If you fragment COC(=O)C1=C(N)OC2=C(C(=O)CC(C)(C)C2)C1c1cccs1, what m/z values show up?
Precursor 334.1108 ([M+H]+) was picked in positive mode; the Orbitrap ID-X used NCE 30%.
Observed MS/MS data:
	83.0491 = 34 [C5H7O+]
	100.0392 = 96 [C4H6NO2+]
	141.0911 = 41 [C8H13O2+]
	179.0162 = 90 [C9H7O2S+]
	218.0814 = 138 [C12H12NO3+]
	235.0790 = 999 [C13H15O2S+]
	250.1075 = 231 [C13H16NO4+]
	302.0847 = 91 [C16H16NO3S+]
	334.1105 = 78 [C17H20NO4S+]
